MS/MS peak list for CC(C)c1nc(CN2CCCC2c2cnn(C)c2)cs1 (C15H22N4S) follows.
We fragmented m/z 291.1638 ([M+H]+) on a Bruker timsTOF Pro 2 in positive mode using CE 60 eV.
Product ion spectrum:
(70.995, 100), (77.039, 12), (92.050, 8), (93.058, 21), (94.065, 21), (95.061, 54), (108.080, 8), (119.060, 13), (120.068, 8), (133.076, 9), (135.092, 8), (140.053, 19)
